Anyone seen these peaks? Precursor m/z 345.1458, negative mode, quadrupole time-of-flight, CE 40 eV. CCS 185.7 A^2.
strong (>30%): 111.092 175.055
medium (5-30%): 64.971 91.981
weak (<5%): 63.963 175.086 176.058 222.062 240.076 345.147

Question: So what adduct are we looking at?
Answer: [M-H]-
Question: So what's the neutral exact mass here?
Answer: 346.1527
Question: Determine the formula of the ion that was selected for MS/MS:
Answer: C16H23F2N2O2S-
Question: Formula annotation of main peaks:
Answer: 175.055 C6H11N2O2S-; 111.092 C6H11N2-; 91.981 CH2NO2S-
Question: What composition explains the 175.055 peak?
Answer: C6H11N2O2S-
Question: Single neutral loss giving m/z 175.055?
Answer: C10H12F2
Question: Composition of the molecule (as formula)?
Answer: C16H24F2N2O2S
Question: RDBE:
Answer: 5
Question: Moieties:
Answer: tertiary amine; sulfonamide; benzene ring; piperidine
Question: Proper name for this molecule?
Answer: N-{[1-(2,2-difluoroethyl)piperidin-4-yl]methyl}-1-(3-methylphenyl)methanesulfonamide
Question: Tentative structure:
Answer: Cc1cccc(CS(=O)(=O)NCC2CCN(CC(F)F)CC2)c1
